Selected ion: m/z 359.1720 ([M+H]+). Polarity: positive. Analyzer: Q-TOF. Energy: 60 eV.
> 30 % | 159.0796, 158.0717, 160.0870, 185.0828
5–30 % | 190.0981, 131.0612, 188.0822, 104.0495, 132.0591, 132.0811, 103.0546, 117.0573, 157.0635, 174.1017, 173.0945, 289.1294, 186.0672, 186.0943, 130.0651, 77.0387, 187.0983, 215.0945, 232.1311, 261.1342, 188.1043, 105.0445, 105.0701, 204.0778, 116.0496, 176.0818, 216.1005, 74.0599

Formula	C18H22N4O4
Rdbe	10
Smiles	c1nn(C(C)C)c2nc(C3CC3)cc(C(=O)N3CCOC(C(=O)O)C3)c12
